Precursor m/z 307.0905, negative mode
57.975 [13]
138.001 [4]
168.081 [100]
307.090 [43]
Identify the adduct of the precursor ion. [M-H]-. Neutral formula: C18H16N2OS. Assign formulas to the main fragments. 168.081 C12H10N-, 138.001 C6H4NOS-, 57.975 CNS-. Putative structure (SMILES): S=C(NCc1ccco1)Nc1ccc(-c2ccccc2)cc1. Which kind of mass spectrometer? Orbitrap ID-X. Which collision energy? NCE 15/20/60 merged.
